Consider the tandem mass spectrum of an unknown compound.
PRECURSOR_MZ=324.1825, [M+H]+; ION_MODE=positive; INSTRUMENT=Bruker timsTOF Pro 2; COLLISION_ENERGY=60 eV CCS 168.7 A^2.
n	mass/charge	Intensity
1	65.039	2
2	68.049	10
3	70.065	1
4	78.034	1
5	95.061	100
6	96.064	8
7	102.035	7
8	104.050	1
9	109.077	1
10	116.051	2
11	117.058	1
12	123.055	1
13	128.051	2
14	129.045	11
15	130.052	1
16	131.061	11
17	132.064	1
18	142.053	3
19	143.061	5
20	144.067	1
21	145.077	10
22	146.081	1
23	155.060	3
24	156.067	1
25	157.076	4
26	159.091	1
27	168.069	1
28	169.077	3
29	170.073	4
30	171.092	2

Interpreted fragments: 131.061 C8H7N2+; 129.045 C8H5N2+; 95.061 C5H7N2+
Which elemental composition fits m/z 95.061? C5H7N2+
What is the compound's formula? C18H21N5O
Which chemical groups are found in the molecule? amide; aniline nitrogen; nitrile; benzene ring; pyrazole
Which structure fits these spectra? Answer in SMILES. Cc1cnn(CC(=O)N2CCCN(c3ccc(C#N)cc3)CC2)c1
